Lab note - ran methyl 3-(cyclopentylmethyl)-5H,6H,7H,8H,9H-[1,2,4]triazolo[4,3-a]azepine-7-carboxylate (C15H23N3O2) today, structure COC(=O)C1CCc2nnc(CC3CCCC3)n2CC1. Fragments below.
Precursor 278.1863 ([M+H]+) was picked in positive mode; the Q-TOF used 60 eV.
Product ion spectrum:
dominant: m/z 92.0496 / 96.0559 / 110.0968 / 121.0640 / 122.0715 / 134.0718 / 148.0875 / 149.0950 / 178.1345 / 202.1343 / 218.1662
intermediate: m/z 83.0857 / 97.0632 / 136.0874 / 150.1026 / 165.1269
CCS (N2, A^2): 168.3
